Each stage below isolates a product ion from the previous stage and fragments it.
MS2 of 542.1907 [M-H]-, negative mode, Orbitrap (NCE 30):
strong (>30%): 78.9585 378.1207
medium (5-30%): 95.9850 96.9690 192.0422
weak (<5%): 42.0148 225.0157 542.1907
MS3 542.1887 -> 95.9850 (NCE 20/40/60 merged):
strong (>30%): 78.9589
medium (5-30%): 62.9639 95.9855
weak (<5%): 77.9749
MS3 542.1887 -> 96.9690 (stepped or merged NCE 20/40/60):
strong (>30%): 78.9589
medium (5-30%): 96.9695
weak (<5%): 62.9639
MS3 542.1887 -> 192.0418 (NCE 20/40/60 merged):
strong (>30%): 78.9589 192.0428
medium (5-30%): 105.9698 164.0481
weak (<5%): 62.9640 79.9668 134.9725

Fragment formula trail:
C23H33N3O10P- -(C23H30N2O7)-> H3NO3P-
Formula	C23H34N3O10P
Class	Carboxylic acids and derivatives / Amino acids, peptides, and analogues
Name	phosphoramidon
Smiles	CC(C)CC(NP(=O)(O)OC1OC(C)C(O)C(O)C1O)C(=O)NC(Cc1c[nH]c2ccccc12)C(=O)O
Main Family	Streptomycetaceae
